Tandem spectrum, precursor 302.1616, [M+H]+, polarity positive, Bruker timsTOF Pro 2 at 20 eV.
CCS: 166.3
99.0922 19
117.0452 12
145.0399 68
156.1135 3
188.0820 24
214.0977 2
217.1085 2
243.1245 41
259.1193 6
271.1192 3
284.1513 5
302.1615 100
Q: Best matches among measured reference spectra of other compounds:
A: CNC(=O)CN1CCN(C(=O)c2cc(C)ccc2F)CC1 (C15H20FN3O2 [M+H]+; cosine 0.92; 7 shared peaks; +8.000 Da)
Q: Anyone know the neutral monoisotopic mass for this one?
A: 301.1539
Q: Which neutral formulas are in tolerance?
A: C15H19N5O2 (+1.5 ppm), C13H24N3O3P (-4.0 ppm), C10H19F4N5O (+5.8 ppm), C10H25FN3O4P (-7.8 ppm), C13H18F3N5 (+9.6 ppm); 23 CHNOPSFCl formulas within 10 ppm
Q: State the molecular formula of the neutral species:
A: C15H19N5O2
Q: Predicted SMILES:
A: CNC(=O)CN1CCN(C(=O)c2ccc3cc[nH]c3n2)CC1
